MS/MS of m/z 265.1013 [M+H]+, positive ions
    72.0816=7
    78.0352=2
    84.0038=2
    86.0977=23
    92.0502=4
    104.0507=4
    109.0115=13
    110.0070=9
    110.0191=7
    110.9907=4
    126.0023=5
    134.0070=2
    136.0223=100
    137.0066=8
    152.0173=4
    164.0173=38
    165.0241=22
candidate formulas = C7H15F3N2O5 (+2.7 ppm), C13H16N2O2S (+2.9 ppm), C18H13FO (-3.9 ppm), C10H15ClF2N4 (-4.9 ppm), C10H14F2N2O4 (+7.0 ppm); 25 CHNOPSFCl formulas within 10 ppm
formula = C13H16N2O2S
fragments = 165.0241 C8H7NOS+; 164.0173 C8H6NOS+; 152.0173 C7H6NOS+; 136.0223 C7H6NS+; 86.0977 C5H12N+; 72.0816 C4H10N+
smiles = CCN(CC)C(=O)Cn1ccc(=O)c2sccc21
instrument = Bruker timsTOF Pro 2
collision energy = 60 eV
ccs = 159.4
